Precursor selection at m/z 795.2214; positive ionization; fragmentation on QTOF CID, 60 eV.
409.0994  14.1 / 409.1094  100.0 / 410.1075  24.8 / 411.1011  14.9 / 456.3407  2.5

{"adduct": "[2M+Na]+", "neutral_mass": "386.1164", "formula": "C18H24Cl2N2O3"}
